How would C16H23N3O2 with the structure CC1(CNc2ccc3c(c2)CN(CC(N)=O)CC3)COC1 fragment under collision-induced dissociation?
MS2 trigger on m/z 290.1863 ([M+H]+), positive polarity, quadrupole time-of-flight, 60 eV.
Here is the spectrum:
++, 5-30%: m/z 115.0548
+++, above 30% of base peak: m/z 130.0663,131.0739,132.0808,144.0813,145.0834,146.0961,159.0933,160.1002,174.1285
